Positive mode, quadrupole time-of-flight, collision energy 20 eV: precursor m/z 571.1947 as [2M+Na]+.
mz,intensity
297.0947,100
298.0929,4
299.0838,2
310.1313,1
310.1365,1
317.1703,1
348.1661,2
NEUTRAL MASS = 274.1041
FORMULA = C11H13F3N4O
